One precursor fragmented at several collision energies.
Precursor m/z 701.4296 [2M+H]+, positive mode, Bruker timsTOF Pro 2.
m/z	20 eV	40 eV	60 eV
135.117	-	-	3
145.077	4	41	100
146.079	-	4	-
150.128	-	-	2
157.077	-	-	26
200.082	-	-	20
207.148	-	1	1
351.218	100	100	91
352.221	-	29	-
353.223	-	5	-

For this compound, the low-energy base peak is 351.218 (C21H27N4O+) and the high-energy base peak is 145.077 (C9H9N2+).
Question: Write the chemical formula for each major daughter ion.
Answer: 351.218 C21H27N4O+, 200.082 C11H10N3O+, 157.077 C10H9N2+, 145.077 C9H9N2+
Question: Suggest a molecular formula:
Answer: C21H26N4O
Question: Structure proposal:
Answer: O=C(NCc1cnn(-c2ccccc2)c1)NC1CC2CC1C1CCCC21
